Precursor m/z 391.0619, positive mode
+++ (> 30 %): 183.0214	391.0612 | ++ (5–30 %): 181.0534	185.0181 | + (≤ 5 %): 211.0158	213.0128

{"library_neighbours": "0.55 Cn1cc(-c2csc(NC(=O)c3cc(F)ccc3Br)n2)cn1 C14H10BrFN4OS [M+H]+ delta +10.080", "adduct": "[M+H]+", "candidate_formulas": "C19H16Cl2N2O3 (+2.1 ppm), C18H15F5S2 (+2.8 ppm), C17H12ClF5N2O (-3.1 ppm), C23H12F2O2S (+5.2 ppm), C17H15ClF4N2S (-8.8 ppm); 219 CHNOPSFCl formulas within 10 ppm", "formula": "C19H16Cl2N2O3", "rdbe": "12", "name": "2-(8-chloro-2,3-dihydro-1,4-benzodioxin-6-yl)-N-(3-chloro-4-cyanophenyl)-N-ethylacetamide", "smiles": "CCN(C(=O)Cc1cc(Cl)c2c(c1)OCCO2)c1ccc(C#N)c(Cl)c1", "instrument": "Bruker timsTOF Pro 2", "collision_energy": "20 eV", "ccs": "198.1"}
